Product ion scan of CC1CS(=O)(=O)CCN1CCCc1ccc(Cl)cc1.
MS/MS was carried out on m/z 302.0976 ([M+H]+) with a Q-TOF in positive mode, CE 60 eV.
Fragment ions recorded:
# Ion m/z,RA,Ion
89.039,17,C7H5+
99.000,9,
115.055,4,C9H7+
117.070,8,C9H9+
125.016,100,C7H6Cl+
CCS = 161.5
